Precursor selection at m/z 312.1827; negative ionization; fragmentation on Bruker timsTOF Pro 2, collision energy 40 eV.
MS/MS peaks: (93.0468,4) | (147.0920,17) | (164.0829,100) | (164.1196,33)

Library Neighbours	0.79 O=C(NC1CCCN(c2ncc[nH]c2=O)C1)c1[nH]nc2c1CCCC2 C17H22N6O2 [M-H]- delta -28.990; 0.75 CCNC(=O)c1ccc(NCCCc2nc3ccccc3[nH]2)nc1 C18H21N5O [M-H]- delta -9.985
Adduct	[M-H]-
Neutral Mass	313.1903
Formula	C17H23N5O
Fragments	164.1196 C9H14N3-; 164.0829 C8H10N3O-; 147.0920 C9H11N2-; 93.0468 C5H5N2-
Rdbe	9
Smiles	O=C(C1CCc2[nH]ncc2C1)N1CCC(Cc2ncc[nH]2)CC1
